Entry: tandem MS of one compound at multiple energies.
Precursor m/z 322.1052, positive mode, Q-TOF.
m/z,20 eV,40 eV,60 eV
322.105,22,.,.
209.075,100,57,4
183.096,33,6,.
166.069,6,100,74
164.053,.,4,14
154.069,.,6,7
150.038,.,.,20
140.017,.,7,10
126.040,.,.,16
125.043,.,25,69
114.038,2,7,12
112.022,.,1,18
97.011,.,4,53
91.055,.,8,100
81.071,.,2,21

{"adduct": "[M+H]+", "fragments": "209.075 C10H13N2OS+, 183.096 C9H15N2S+, 166.069 C9H12NS+, 164.053 C9H10NS+, 150.038 C8H8NS+, 125.043 C7H9S+, 114.038 C5H8NS+, 112.022 C5H6NS+", "formula": "C15H19N3OS2", "smiles": "C1CCc2sc(C)nc2C1CNC(=O)Nc1cscc1C"}
